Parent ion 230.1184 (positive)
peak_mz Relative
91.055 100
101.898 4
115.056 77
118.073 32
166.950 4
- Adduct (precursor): [M+H-CH3OH]+
- Formulas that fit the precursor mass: C8H19N7OS (+0.6 ppm), C15H19NO3 (+3.2 ppm), C10H20ClN5O (+6.5 ppm), C9H20N5O2P (+7.2 ppm), C12H23NO3S (-9.7 ppm); 10 CHNOPSFCl formulas within 10 ppm
- Elemental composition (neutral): C15H19NO3
- Write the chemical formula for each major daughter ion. 115.056 C9H7+; 91.055 C7H7+
- How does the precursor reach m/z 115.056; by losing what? C5H9NO2
- Notable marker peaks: 91.055 = benzyl/tropylium
- Functional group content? ester, amide, methoxy, benzene ring
- What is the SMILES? COC(=O)C(C)N(C)C(=O)C1CCc2ccccc21
- MS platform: Bruker timsTOF Pro 2
- CE: 60 eV
- CCS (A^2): 149.6
